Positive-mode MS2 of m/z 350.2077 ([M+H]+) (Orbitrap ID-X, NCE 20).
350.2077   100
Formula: C19H23N7
